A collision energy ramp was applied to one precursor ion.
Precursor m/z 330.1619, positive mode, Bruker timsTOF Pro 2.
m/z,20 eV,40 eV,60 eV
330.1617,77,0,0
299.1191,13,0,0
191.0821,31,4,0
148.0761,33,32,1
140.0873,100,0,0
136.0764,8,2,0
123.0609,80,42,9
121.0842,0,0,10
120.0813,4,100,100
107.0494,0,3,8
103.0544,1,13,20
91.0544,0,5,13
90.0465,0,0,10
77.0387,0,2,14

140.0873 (C8H11FN+) is most intense at low collision energy but is overtaken by 120.0813 (C8H10N+) at high collision energy.
adduct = [M+H]+
fragments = 299.1191 C17H16FN2O2+; 191.0821 C10H11N2O2+; 148.0761 C9H10NO+; 140.0873 C8H11FN+; 123.0609 C8H8F+; 120.0813 C8H10N+; 103.0544 C8H7+; 91.0544 C7H7+
formula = C18H20FN3O2
smiles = CNC(=O)c1ccc(CNC(=O)NCCc2ccc(F)cc2)cc1
